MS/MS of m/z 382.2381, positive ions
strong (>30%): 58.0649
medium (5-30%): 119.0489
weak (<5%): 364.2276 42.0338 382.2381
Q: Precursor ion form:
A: [M+H]+
Q: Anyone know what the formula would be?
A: C24H31NO3
Q: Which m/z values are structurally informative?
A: 58.0649 = dimethyliminium
Q: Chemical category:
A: Phenylpropanoids and polyketides > Depsides and depsidones
Q: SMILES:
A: C(C(c1ccc(OC(=O)c2ccc(C)cc2)cc1)C1(O)CCCCC1)N(C)C
Q: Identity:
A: Ansofaxine
Q: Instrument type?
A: Orbitrap ID-X
Q: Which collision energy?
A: NCE 30
